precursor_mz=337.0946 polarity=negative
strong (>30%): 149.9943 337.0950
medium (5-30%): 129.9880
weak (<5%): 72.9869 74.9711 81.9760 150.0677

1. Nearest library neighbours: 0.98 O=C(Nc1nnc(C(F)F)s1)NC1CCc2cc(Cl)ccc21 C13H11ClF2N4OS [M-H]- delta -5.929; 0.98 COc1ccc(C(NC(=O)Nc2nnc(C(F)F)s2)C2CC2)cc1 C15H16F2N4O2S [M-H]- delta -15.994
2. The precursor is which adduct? [M-H]-
3. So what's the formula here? C15H16F2N4OS
4. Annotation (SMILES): O=C(NCC1CCCc2ccccc21)Nc1nnc(C(F)F)s1
5. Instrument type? Bruker timsTOF Pro 2
6. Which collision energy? 20/40/60 eV combined
7. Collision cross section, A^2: 181.4
